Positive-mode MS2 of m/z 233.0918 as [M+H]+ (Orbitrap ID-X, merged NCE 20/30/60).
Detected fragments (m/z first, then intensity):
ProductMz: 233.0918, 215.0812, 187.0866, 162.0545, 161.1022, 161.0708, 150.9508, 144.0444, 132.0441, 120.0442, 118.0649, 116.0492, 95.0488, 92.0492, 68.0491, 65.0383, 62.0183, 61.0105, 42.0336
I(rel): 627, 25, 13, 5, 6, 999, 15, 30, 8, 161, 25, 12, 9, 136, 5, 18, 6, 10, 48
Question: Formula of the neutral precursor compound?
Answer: C12H12N2O3
Question: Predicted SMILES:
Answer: Cc1nc2ccccc2c(=O)n1C(C)C(=O)O
